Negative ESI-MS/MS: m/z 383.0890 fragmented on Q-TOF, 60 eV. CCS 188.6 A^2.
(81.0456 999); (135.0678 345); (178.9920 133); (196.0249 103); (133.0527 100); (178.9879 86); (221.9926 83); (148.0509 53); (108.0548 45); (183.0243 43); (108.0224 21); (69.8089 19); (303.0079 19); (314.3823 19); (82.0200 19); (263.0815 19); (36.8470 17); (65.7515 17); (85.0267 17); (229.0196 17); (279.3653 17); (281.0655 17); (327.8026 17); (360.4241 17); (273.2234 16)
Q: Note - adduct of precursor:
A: [M-H]-
Q: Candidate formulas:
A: C10H18F2N8O2S2 (+0.1 ppm), C17H16ClF3N4O (-0.5 ppm), C9H19F3N4O7S (+9.4 ppm); 176 CHNOPSFCl formulas within 10 ppm
Q: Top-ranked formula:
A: C17H16ClF3N4O
Q: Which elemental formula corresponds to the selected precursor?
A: C17H15ClF3N4O-
Q: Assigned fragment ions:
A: 178.9879 C7H3ClF3-; 148.0509 C7H6N3O-; 135.0678 C6H7N4-
Q: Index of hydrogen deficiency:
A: 10
Q: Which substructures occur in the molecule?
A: amide; benzene ring; trifluoromethyl; aryl chloride
Q: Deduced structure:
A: O=C(NCc1nnc(C2CC2)n1C1CC1)c1cc(Cl)cc(C(F)(F)F)c1
Q: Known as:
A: 3-chloro-N-[(4,5-dicyclopropyl-4H-1,2,4-triazol-3-yl)methyl]-5-(trifluoromethyl)benzamide
